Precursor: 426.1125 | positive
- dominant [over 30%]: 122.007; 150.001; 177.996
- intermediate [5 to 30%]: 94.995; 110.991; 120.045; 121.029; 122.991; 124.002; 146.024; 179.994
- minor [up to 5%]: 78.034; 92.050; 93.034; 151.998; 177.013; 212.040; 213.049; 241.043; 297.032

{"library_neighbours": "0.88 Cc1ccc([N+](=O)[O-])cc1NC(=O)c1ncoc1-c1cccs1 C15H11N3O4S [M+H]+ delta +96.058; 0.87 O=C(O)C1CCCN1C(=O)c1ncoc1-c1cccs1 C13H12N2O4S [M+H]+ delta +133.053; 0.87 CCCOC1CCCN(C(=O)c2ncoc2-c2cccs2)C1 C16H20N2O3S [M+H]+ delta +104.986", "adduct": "[M+H]+", "neutral_mass": "425.1045", "formula": "C21H19N3O5S", "smiles": "c1cc(NC(=O)c2ncoc2-c2cccs2)ccc1C(=O)N1CCC(C(=O)O)CC1", "instrument": "Bruker timsTOF Pro 2", "collision_energy": "60 eV", "ccs": "210.5"}
